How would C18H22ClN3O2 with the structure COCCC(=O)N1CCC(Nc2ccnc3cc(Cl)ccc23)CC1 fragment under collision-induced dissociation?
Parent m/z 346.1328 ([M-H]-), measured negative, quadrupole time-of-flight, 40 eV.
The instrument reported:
HIGH (over 30%): 314.1074 [C17H17ClN3O-], 260.0975 [C14H15ClN3-], 203.0385 [C11H8ClN2-], 177.0226 [C9H6ClN2-]
MID (5 to 30%): 231.0692 [C13H12ClN2-], 176.0270 [C10H7ClN-], 162.0112 [C9H5ClN-]
LOW (up to 5%): 188.0142
